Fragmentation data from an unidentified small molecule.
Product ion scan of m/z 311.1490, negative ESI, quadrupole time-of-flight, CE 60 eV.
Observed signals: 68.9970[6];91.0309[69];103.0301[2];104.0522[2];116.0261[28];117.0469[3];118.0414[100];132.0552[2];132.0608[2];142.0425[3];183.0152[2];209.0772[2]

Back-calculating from [M-H]-, 311.1490 + 1.0073 yields a neutral mass of 312.1563 Da.
Entry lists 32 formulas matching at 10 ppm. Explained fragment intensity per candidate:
C15H19F3N4 +0.3 ppm, 97%
C10H17FN10O -2.6 ppm, 95%
C17H20N4O2 -7.5 ppm, 95%
C13H21FN6S +9.7 ppm, 96%
C10H20N10S -9.7 ppm, 96%
The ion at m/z 68.9970 discriminates the candidates: C15H19F3N4 gives CF3-, while C10H20N10S offers no subformula.
Fragment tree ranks C15H19F3N4 first (+0.3 ppm, RDBE 7).
Observed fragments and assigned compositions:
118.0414 C6H4N3-, loss of C9H14F3N
116.0261 C6H2N3-, loss of C9H16F3N
91.0309 C5H3N2-, loss of C10H15F3N2
68.9970 CF3-, loss of C14H18N4
The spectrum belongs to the C15H19F3N4 compound N#Cc1ccc(NCCC2CCN(CC(F)(F)F)CC2)nc1.
